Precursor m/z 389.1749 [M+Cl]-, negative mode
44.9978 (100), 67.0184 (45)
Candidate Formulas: C20H26N4O2 (-0.2 ppm), C10H24F2N10O2 (+0.9 ppm), C17H35FO2S2 (-2.1 ppm), C15H26F4N4O (+3.5 ppm); 19 CHNOPSFCl formulas within 5 ppm
Formula: C20H26N4O2
Smiles: O(C)c1ccc(C(CC)C(=O)NC2CCCN(c3cccnn3)C2)cc1
Instrument: Orbitrap ID-X
Collision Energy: NCE 60
